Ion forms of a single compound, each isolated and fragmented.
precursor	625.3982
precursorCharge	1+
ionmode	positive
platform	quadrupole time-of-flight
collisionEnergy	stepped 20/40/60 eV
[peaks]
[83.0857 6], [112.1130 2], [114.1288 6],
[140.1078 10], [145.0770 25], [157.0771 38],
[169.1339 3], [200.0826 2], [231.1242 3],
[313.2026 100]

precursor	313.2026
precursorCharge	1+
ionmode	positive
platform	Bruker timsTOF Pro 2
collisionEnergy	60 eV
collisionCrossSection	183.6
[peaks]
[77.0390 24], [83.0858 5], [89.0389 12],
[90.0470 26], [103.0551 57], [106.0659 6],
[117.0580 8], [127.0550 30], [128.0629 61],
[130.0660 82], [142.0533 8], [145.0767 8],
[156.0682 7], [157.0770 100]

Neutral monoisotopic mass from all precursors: 312.1955 from 625.3982 as [2M+H]+; 312.1953 from 313.2026 as [M+H]+.
1. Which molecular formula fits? C18H24N4O
2. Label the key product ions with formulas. from the [M+H]+ precursor, 157.0770 C10H9N2+, 145.0767 C9H9N2+, 90.0470 C7H6+, 89.0389 C7H5+, 77.0390 C6H5+
3. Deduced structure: CN(C(=O)NCc1ccc(-n2cccn2)cc1)C1CCCCC1
